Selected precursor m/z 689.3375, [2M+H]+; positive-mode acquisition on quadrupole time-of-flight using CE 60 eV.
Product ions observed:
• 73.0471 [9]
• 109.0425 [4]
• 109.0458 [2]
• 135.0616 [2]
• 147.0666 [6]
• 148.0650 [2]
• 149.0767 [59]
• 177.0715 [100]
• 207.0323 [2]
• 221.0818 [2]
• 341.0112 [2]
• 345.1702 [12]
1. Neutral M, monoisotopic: 344.1649
2. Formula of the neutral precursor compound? C18H21FN4O2
3. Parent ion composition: C36H43F2N8O4+
4. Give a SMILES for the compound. O=C(N1CCCC(c2nc(=O)[nH][nH]2)C1)C1(Cc2ccccc2F)CC1
